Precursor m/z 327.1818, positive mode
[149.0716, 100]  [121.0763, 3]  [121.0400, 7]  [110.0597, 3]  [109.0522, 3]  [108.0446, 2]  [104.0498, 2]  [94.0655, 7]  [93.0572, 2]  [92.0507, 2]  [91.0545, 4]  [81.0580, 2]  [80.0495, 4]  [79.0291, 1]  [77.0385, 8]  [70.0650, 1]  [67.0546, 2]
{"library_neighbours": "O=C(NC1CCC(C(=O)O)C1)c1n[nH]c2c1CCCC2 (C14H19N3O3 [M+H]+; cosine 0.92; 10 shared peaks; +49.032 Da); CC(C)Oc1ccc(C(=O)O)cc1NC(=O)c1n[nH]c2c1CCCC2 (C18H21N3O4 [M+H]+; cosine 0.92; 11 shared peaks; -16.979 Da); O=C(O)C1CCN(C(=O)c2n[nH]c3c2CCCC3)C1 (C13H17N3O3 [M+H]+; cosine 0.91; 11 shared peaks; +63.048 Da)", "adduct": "[M+H]+", "formula": "C18H22N4O2", "groups": "amide, pyridine, pyrrolidine, pyrazole", "smiles": "O=C(c1[nH]nc2c1CCCC2)N1CCC(OCc2ccncc2)C1", "name": "3-{3-[(pyridin-4-yl)methoxy]pyrrolidine-1-carbonyl}-4,5,6,7-tetrahydro-2H-indazole", "instrument": "Bruker timsTOF Pro 2", "collision_energy": "60 eV", "ccs": "176.5"}
